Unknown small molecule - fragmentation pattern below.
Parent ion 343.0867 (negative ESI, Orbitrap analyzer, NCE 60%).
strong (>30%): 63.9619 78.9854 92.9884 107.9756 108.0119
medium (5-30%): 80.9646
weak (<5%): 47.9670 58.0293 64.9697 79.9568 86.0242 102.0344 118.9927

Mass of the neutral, [M-H]- basis: 343.0867 + 1.0073 = 344.0940 Da
A 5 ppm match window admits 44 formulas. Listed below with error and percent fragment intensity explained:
C8H17F5N4O3S -0.5 ppm, 99%
C16H16N4O3S -1.0 ppm, 100%
C10H17N8O2PS +2.0 ppm, 83%
C11H16F4N4O2S +2.8 ppm, 83%
C13H17FN4O4S -4.3 ppm, 100%
Candidate C16H16N4O3S preferred (-1.0 ppm, RDBE 11); candidates such as C13H17FN4O4S achieve the same coverage only with more heteroatom kinds.
MS2 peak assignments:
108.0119 C2H6NO2S-, loss of C14H9N3O
92.9884 CH3NO2S-, loss of C15H12N3O
78.9854 CH3O2S-, loss of C15H12N4O
63.9619 O2S-, loss of C16H15N4O
47.9670 OS-, loss of C16H15N4O2
Each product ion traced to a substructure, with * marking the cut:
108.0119 *CS(=O)(=O)NC
92.9884 *S(=O)(=O)NC
78.9854 *CS(*)(=O)=O
Assigned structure c1(NC(=O)CS(=O)(=O)NC)ccc(-n2ncc3ccccc32)cc1; molecular formula C16H16N4O3S.
